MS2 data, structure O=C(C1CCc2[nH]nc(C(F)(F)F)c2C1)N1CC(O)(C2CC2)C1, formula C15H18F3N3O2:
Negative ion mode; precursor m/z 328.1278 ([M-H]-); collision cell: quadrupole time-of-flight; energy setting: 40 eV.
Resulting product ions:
- >30%: 187.049 [C8H6F3N2-]
- 5-30%: 83.050 [C5H7O-],161.033 [C6H4F3N2-],168.051,211.087,231.075 [C10H10F3N2O-],244.070 [C10H9F3N3O-],288.118 [C15H15FN3O2-]
Collision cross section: 168.7
